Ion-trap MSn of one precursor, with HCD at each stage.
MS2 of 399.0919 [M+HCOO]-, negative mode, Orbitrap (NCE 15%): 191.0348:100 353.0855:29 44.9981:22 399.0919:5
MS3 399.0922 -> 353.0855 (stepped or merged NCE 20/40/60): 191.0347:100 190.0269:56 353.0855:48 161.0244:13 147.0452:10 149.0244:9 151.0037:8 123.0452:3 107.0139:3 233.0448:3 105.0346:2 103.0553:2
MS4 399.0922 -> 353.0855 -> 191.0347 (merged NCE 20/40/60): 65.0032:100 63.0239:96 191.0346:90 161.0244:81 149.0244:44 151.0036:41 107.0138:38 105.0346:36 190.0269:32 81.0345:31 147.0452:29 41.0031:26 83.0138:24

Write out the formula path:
C17H19O11- -(CH2O2)-> C16H17O9- -(C6H10O5)-> C10H7O4-
- Deduce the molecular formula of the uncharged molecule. C16H18O9
- Name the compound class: Organic oxygen compounds > Organooxygen compounds > Carbohydrates and carbohydrate conjugates
- Predicted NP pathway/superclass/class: Polyketides > Chromanes > Chromones
- Putative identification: Undulatoside A
- Any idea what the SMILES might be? Cc1cc(=O)c2c(O)cc(OC3OC(CO)C(O)C(O)C3O)cc2o1
